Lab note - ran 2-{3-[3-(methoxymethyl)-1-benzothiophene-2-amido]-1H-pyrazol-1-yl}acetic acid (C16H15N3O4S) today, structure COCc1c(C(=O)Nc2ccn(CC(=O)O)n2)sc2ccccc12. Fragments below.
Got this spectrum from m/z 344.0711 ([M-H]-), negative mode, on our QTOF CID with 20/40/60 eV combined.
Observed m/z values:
220.044, 1.000 (C11H10NO2S-); 177.039, 0.952 (C10H9OS-); 147.028, 0.875 (C9H7S-); 122.036, 0.852 (C5H4N3O-); 300.083, 0.792 (C15H14N3O2S-); 268.056, 0.498 (C14H10N3OS-); 245.041, 0.474; 344.071, 0.353 (C16H14N3O4S-)
